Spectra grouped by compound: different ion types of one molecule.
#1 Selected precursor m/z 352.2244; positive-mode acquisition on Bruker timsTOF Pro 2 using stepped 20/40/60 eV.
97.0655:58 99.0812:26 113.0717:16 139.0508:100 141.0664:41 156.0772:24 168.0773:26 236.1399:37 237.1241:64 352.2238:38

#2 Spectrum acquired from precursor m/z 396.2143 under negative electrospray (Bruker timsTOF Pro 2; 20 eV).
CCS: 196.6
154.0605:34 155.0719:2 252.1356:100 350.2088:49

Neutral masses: 351.2171 from 352.2244 as [M+H]+, 351.2161 from 396.2143 as [M+HCOO]-.
Formula	C18H29N3O4
Fragments	from the [M+HCOO]- precursor, 350.2088 C18H28N3O4-, 252.1356 C12H18N3O3-, 154.0605 C6H8N3O2-
Smiles	Cc1nn(C)c(OCC2CCCCO2)c1C(=O)NCCC1(O)CCC1
Name	N-[2-(1-hydroxycyclobutyl)ethyl]-1,3-dimethyl-5-[(oxan-2-yl)methoxy]-1H-pyrazole-4-carboxamide
